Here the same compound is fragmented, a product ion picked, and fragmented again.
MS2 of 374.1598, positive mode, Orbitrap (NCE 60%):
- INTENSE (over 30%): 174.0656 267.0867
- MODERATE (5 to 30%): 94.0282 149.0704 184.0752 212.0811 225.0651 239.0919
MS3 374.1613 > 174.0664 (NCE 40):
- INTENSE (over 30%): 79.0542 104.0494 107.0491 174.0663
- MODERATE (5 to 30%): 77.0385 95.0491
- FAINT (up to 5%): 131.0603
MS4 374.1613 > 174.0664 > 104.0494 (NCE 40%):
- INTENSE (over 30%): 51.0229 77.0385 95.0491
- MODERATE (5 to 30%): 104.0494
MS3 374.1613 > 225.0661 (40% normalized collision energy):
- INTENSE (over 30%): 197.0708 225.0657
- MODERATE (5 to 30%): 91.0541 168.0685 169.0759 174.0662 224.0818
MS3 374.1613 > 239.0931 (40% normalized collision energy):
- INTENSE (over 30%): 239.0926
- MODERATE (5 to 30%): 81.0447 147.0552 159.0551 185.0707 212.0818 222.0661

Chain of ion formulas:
C21H20N5O2+ -(C8H9NO)-> C13H11N4O+
ADDUCT: [M+H]+
FORMULA: C21H19N5O2
SMILES: Cc1ccc2oc(Nc3ncc(C(=O)Nc4ccccc4C)c(C)n3)nc2c1
